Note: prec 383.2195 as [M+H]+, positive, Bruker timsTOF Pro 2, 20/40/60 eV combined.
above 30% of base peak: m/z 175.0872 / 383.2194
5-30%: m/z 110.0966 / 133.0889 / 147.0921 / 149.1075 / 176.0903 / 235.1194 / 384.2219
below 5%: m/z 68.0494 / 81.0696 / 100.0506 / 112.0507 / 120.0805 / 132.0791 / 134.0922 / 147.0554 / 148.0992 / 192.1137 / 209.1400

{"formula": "C20H26N6O2", "fragments": "175.0872 C10H11N2O+; 133.0889 C9H11N+; 110.0966 C7H12N+", "smiles": "Cn1c(C2C(C3CC3)CCN2C(=O)NCc2ccnc(C3CC3)c2)n[nH]c1=O"}
